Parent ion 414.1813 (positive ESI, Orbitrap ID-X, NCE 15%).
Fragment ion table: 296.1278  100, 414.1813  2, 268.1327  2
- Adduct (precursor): [M+H]+
- State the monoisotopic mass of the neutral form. 413.1739
- Annotated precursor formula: C25H24N3O3+
- The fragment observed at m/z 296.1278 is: C18H18NO3+
- Loss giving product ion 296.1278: C7H6N2
- Formula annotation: C25H23N3O3
- Sum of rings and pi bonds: 16
- Functional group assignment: amide, nitrile, benzene ring
- Tentative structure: CCc1cccc(C)c1NC(=O)COc1ccccc1C(=O)Nc1ccc(C#N)cc1
